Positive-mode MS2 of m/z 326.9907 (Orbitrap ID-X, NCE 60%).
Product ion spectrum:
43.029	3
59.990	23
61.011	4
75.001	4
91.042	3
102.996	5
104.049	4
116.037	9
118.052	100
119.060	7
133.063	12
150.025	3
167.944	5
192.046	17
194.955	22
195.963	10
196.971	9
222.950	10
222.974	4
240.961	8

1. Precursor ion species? [M+H]+
2. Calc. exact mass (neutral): 325.9837
3. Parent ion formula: C11H12BrN4OS+
4. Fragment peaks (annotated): 192.046 C8H8N4S+; 167.944 C6H3BrN+; 61.011 C2H5S+
5. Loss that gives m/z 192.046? C3H4BrO
6. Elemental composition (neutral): C11H11BrN4OS
7. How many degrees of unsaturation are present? 8
8. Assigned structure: c1(-c2cc(Br)ccc2N)n[nH]c(SCC)nc1=O
